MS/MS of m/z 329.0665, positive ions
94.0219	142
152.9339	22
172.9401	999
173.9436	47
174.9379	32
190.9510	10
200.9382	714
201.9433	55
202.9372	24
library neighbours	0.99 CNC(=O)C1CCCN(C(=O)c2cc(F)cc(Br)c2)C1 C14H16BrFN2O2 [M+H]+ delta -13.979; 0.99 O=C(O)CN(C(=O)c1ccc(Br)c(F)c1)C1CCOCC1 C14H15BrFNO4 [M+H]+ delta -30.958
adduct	[M+H]+
formula	C14H18BrFN2O
precursor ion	C14H19BrFN2O+
fragments	172.9401 C6H3BrF+, 94.0219 C6H3F+
smiles	CC(N)C1CCCN(C(=O)c2ccc(Br)c(F)c2)C1
instrument	Bruker timsTOF Pro 2
collision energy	60 eV
ccs	169.4
